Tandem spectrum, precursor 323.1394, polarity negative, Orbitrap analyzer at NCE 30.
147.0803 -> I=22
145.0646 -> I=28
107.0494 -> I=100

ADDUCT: [M-H]-
NEUTRAL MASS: 324.1474
FORMULA: C19H20N2O3
FRAGMENTS: 145.0646 C10H9O-, 107.0494 C7H7O-
GROUPS: amide; benzene ring
SMILES: O1CCC(=NNC(=O)COc2ccc(C)cc2)c2cccc(C)c21
NAME: N'-(8-methyl-2,3-dihydro-4H-chromen-4-ylidene)-2-(4-methylphenoxy)acetohydrazide
